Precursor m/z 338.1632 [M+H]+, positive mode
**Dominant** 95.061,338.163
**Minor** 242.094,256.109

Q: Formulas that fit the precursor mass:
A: C15H20FN5O3 (+2.7 ppm), C9H22F3N5O5 (-4.1 ppm), C13H20ClN9 (+8.6 ppm); 37 CHNOPSFCl formulas within 10 ppm
Q: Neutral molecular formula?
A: C15H20FN5O3
Q: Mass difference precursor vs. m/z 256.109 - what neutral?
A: C4H6N2
Q: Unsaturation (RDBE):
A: 8
Q: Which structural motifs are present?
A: amide; methoxy; tertiary amine; pyrrolidine; pyrazole
Q: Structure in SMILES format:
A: COc1cc(C(=O)NCC2CC(F)CN2Cc2ccnn2C)on1
Q: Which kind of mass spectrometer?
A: Bruker timsTOF Pro 2
Q: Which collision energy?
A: 20 eV
Q: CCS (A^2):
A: 176.7
